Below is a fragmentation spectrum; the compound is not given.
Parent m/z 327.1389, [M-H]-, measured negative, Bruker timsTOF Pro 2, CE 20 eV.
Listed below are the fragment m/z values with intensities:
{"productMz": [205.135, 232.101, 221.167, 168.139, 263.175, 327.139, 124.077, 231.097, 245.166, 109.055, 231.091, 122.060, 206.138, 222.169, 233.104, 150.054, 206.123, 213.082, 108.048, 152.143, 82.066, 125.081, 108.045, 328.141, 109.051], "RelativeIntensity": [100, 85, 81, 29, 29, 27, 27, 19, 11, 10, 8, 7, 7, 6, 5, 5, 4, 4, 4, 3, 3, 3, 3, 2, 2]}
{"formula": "C15H24N2O4S", "rdbe": "5", "groups": "amide; sulfone", "smiles": "Cc1cc(CS(=O)(=O)C(C)C(=O)NCC2CCCCC2)no1"}
